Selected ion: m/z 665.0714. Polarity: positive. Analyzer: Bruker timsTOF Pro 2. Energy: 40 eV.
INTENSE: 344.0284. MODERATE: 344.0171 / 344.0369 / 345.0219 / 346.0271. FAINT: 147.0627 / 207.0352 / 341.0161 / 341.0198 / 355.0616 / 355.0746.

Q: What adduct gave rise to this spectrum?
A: [2M+Na]+
Q: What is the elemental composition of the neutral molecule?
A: C11H10F3N3O3S
Q: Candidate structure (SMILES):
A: Cc1nc(NS(=O)(=O)c2ccc(C)c(C(F)(F)F)c2)no1
